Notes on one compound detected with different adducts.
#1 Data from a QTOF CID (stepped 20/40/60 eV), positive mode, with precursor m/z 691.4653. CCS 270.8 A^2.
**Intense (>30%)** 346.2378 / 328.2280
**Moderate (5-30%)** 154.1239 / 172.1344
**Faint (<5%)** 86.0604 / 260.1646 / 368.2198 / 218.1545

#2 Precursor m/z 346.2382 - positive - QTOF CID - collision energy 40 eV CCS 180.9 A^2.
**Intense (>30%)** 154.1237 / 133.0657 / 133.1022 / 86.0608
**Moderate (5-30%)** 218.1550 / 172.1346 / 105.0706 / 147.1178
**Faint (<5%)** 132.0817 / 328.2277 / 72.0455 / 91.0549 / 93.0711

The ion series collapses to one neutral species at 345.2290 from 691.4653 as [2M+H]+, 345.2309 from 346.2382 as [M+H]+.
{"formula": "C21H31NO3", "fragments": "from the [2M+H]+ precursor, 346.2378 C21H32NO3+; 328.2280 C21H30NO2+; 172.1344 C9H18NO2+; 154.1239 C9H16NO+; 86.0604 C4H8NO+", "smiles": "CC(C)c1ccc(CCC(=O)N2CCOCC2C2CCCC2O)cc1"}
